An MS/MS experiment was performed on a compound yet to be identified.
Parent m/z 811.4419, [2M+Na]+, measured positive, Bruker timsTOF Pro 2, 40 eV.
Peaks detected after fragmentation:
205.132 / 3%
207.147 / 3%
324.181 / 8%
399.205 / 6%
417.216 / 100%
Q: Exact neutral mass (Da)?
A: 394.2256
Q: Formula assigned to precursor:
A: C48H60N4NaO6+
Q: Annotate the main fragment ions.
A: 399.205 C24H28N2NaO2+, 207.147 C10H20N2NaO+
Q: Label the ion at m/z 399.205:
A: C24H28N2NaO2+
Q: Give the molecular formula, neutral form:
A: C24H30N2O3
Q: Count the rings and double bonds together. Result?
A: 11
Q: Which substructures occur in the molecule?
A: amide; benzene ring; piperidine
Q: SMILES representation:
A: C1CN(C(=O)C(Oc2ccccc2)c2ccccc2)CCC1NC(=O)CCCC
